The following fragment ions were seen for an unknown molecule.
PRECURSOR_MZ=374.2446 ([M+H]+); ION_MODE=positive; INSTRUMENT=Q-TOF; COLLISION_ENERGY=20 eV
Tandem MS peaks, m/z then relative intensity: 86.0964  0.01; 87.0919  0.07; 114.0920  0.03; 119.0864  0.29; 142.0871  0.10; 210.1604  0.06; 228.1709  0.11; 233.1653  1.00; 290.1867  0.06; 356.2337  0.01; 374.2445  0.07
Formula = C21H31N3O3
Groups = amide, benzene ring, piperazine
Smiles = CCC(C)C(=O)NCC(=O)N1CCN(C(=O)C(C)(C)c2ccccc2)CC1
